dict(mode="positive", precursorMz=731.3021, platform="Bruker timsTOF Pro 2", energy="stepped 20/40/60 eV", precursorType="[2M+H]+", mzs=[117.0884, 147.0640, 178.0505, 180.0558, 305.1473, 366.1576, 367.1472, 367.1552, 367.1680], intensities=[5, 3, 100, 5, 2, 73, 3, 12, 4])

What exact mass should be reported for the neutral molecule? 365.1488. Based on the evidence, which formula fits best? C19H19N5O3. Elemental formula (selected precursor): C38H39N10O6+. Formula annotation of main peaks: 366.1576 C19H20N5O3+, 178.0505 C9H8NO3+. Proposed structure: c1ccc(-c2nc(CC)n[nH]2)c(NC(=O)c2ccc(OCC(N)=O)cc2)c1.
